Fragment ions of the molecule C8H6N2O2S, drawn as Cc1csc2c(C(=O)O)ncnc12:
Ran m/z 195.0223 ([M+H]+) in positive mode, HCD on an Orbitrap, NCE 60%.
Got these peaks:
```text
44.9792 [0.10],
68.9790 [0.04],
78.0335 [0.19],
94.9947 [0.22],
105.0444 [0.19],
122.0056 [1.00],
147.0009 [0.22],
148.0087 [0.23],
149.0165 [0.84],
165.0115 [0.05],
167.0272 [0.04]
```
